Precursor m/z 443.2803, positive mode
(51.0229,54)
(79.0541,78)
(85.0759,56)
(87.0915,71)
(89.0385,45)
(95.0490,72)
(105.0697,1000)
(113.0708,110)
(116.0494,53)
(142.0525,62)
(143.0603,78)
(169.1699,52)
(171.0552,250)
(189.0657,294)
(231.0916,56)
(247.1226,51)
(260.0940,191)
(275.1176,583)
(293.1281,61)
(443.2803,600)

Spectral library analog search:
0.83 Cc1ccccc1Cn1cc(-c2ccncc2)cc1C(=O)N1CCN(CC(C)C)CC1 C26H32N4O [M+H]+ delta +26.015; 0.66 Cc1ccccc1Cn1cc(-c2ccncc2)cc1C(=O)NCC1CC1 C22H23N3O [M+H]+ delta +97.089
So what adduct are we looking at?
[M+H]+
Candidate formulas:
C24H39FO6 (-0.1 ppm), C28H34N4O (-0.5 ppm), C20H41ClF2N4S (+4.9 ppm); 40 CHNOPSFCl formulas within 5 ppm
MolecularFormula:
C28H34N4O
What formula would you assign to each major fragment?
275.1176 C18H15N2O+, 260.0940 C17H12N2O+, 171.0552 C10H7N2O+, 143.0603 C9H7N2+, 113.0708 C5H9N2O+, 105.0697 C8H9+, 87.0915 C4H11N2+, 79.0541 C6H7+
Best-matching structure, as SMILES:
Cc1ccc(Cn2cc(-c3ccncc3)cc2C(=O)N2CCN(C3CCCCC3)CC2)cc1
Identify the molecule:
1-CYCLOHEXYL-4-{1-[(4-METHYLPHENYL)METHYL]-4-(PYRIDIN-4-YL)-1H-PYRROLE-2-CARBONYL}PIPERAZINE
Instrument:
Orbitrap ID-X, MSn scans merged into one pseudo-MS2
Energy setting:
stepped or merged NCE 20/40/60
